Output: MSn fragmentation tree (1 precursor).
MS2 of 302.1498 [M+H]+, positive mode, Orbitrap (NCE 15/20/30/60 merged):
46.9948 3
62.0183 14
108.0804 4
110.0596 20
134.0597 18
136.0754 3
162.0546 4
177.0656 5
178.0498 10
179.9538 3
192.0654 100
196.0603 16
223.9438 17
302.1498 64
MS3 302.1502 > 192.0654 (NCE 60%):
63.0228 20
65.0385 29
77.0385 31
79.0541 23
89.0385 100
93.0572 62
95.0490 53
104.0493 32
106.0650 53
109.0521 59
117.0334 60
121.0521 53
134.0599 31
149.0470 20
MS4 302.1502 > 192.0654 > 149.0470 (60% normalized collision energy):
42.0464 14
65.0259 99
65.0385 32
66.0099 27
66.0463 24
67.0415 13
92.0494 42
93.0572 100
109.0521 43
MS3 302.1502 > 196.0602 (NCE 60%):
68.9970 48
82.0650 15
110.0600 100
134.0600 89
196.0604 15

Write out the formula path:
C16H20N3O3+ -(C6H10N2)-> C10H10NO3+ -(C2H3O)-> C8H7NO2+
Q: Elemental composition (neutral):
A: C16H19N3O3
Q: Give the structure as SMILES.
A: COc1cc(=O)n2c(c1C(=O)NCCn1cccc1)CCC2
